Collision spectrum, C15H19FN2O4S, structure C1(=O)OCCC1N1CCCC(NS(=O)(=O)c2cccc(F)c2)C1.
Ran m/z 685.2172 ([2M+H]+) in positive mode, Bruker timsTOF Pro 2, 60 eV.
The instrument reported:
[
[168.1028,100]
[73.0473,26]
[315.1176,21] = C14H20FN2O3S+
[169.0968,11] = C8H13N2O2+
[114.0586,8]
]
CCS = 241.2
